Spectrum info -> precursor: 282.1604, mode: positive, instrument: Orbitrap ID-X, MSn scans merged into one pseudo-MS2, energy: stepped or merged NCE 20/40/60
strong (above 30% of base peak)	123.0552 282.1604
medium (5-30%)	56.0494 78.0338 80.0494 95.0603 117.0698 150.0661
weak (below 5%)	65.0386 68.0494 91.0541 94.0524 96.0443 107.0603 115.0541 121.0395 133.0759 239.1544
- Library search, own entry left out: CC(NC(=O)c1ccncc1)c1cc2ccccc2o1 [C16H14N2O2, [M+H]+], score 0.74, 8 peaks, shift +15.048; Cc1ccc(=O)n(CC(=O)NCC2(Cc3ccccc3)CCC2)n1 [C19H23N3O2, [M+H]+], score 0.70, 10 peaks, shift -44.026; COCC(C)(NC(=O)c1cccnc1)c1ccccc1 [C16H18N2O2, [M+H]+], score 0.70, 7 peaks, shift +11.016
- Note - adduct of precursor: [M+H]+
- Which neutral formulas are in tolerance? C9H21ClFN7 (+0.1 ppm), C17H19N3O (+1.1 ppm), C7H17F2N9O (+2.5 ppm), C14H20FN3O2 (-3.0 ppm); 6 CHNOPSFCl formulas within 5 ppm
- Elemental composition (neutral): C17H19N3O
- Fragment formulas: 150.0661 C7H8N3O+; 123.0552 C6H7N2O+; 117.0698 C9H9+; 95.0603 C5H7N2+; 80.0494 C5H6N+
- What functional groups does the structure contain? amide, benzene ring, pyridine, piperidine
- Structure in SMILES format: NC(=O)c1cnccc1N1CCC(c2ccccc2)CC1
